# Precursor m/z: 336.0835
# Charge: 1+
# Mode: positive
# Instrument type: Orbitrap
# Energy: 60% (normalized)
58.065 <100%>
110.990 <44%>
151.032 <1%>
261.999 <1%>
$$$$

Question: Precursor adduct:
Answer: [M+H]+
Question: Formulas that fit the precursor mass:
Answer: C15H17N3O2S2 (0.0 ppm), C14H19ClFNO3S (+1.2 ppm), C10H12F3N7OS (-4.1 ppm), C10H18ClF3N3O2P (-4.5 ppm); 44 CHNOPSFCl formulas within 5 ppm
Question: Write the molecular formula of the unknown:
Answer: C15H17N3O2S2
Question: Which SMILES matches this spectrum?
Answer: C1Cc2c(sc(NC(=O)c3cccs3)c2C(N)=O)CN1CC
